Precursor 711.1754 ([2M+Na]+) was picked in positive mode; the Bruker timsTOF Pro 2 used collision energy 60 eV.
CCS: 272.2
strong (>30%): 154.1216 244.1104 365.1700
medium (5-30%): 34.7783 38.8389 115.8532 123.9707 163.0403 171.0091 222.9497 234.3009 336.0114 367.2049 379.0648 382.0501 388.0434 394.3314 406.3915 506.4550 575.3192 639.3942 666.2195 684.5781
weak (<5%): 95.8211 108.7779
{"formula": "C16H16N4O3S", "precursor_ion": "C32H32N8NaO6S2+", "smiles": "COc1ccc(S(=O)(=O)Nc2cccnc2-n2cccn2)c(C)c1", "name": "4-methoxy-2-methyl-N-[2-(1H-pyrazol-1-yl)pyridin-3-yl]benzene-1-sulfonamide"}
